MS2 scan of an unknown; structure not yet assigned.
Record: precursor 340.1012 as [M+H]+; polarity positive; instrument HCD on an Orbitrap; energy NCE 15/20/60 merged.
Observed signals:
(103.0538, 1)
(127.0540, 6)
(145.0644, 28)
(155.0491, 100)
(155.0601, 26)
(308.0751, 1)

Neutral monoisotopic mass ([M+H]+): 340.1012 - 1.0073 = 339.0939 Da
37 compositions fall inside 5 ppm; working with C19H17NO3S (+3.0 ppm; RDBE 12).
Fragment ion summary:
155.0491 C11H7O+, loss of C8H11NO2S
127.0540 C10H7+, loss of C9H11NO3S
Compound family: Naphthalenecarboxylic acids and derivatives
Note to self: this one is CCc1cc(C(=O)OC)c(NC(=O)c2cccc3ccccc23)s1, C19H17NO3S.
